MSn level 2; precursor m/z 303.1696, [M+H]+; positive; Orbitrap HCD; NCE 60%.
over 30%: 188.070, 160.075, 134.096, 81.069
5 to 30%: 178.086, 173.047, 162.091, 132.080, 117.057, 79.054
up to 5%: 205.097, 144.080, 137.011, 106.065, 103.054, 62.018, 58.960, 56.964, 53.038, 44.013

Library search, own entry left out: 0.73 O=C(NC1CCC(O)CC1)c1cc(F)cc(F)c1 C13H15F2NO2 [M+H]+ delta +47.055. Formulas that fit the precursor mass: C15H24F2N2S (-1.7 ppm), C12H22F4N2O2 (+1.9 ppm), C17H22N2O3 (-2.4 ppm), C10H22N8OS (-4.6 ppm); 12 CHNOPSFCl formulas within 5 ppm. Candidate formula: C17H22N2O3. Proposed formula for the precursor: C17H23N2O3+. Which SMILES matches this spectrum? CC1(C)C(=O)Nc2ccc(C(=O)NC3CCC(O)CC3)cc21.
